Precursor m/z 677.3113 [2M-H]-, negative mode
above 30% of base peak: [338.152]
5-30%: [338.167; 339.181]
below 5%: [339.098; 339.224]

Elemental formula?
C19H21N3O3
Interpreted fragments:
338.152 C19H20N3O3-
Which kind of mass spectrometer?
Bruker timsTOF Pro 2
Energy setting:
20 eV
Collision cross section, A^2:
263.6
